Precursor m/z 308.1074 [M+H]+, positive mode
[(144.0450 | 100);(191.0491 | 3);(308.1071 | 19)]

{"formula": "C14H17N3O3S", "smiles": "NS(=O)(=O)CC1CCN(C(=O)c2cccc3cc[nH]c23)C1", "instrument": "Bruker timsTOF Pro 2", "collision_energy": "20 eV", "ccs": "164.9"}
